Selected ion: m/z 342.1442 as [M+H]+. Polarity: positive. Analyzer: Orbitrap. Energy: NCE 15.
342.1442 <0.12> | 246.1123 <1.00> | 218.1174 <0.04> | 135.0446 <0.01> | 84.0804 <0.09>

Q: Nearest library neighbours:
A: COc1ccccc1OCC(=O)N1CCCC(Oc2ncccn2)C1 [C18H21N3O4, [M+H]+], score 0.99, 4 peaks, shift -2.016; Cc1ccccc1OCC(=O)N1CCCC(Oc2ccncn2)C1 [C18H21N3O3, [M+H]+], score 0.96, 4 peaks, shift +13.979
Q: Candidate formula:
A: C18H19N3O4
Q: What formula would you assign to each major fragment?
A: 246.1123 C14H16NO3+; 218.1174 C13H16NO2+; 84.0804 C5H10N+
Q: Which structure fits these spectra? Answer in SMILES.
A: O=C(C1COc2ccccc2O1)N1CCCC(Oc2cnccn2)C1
